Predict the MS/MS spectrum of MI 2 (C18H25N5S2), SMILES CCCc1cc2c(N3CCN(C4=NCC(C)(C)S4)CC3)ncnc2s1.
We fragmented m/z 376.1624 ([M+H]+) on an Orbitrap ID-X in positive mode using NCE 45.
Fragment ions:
peaks <- data.frame(MZ = c(98.096, 126.128, 157.079, 183.095, 217.067, 220.090, 246.106, 288.128),
  relInt = c(0.04, 0.09, 0.24, 0.06, 0.07, 1.00, 0.77, 0.06),
  assignment = c(NA, NA, "C7H13N2S+", "C9H15N2S+", "C11H11N3S+", "C11H14N3S+", "C13H16N3S+", "C14H18N5S+"))
